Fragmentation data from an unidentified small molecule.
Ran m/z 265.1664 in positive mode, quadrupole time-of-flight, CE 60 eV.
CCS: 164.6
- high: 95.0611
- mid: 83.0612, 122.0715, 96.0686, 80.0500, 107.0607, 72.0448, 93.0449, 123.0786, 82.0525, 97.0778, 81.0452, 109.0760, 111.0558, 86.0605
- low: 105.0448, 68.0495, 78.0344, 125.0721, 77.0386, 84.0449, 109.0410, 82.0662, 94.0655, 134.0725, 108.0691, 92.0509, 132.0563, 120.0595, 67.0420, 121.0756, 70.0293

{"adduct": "[M+H]+", "neutral_mass": "264.1586", "formula": "C13H20N4O2", "rdbe": "6", "groups": "urea; morpholine; pyrazole", "smiles": "C(=C)(C)CNC(=O)N1CCOC(c2ccnn2C)C1"}
